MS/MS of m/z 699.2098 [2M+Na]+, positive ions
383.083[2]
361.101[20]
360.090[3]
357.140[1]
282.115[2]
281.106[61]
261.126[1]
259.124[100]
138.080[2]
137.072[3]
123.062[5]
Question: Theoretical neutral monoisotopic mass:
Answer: 338.1100
Question: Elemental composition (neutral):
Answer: C16H19FN2O3S
Question: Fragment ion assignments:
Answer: 281.106 C15H15FN2NaO+, 259.124 C15H16FN2O+
Question: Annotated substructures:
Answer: methoxy, aniline nitrogen, sulfonamide, benzene ring, aryl fluoride
Question: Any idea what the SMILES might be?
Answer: COc1cc(NC(C)c2ccccc2F)ccc1NS(C)(=O)=O
Question: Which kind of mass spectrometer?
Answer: Bruker timsTOF Pro 2
Question: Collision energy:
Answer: 40 eV
Question: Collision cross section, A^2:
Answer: 251.9
